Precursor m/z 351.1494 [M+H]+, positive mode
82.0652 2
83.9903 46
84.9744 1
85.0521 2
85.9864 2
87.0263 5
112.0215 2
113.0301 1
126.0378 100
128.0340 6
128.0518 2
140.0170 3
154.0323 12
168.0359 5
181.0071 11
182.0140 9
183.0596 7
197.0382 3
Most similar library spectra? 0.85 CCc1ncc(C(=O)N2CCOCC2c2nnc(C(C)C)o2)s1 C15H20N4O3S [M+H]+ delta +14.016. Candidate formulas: C16H22N4O3S (+2.5 ppm), C8H18F4N8O3 (-4.8 ppm), C18H23ClN2O3 (+6.9 ppm), C8H21ClF2N8O3 (+8.0 ppm), C12H24ClN6O2P (+9.8 ppm); 71 CHNOPSFCl formulas within 10 ppm. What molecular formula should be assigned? C16H22N4O3S. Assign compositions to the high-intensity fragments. 183.0596 C8H11N2OS+; 182.0140 C7H6N2O2S+; 181.0071 C7H5N2O2S+; 168.0359 C7H8N2OS+; 154.0323 C7H8NOS+; 126.0378 C6H8NS+; 83.9903 C3H2NS+. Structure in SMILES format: CC(C)c1nnc(C2COCCN2C(=O)c2cnc(C(C)C)s2)o1. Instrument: Bruker timsTOF Pro 2. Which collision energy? 60 eV. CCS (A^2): 190.0.
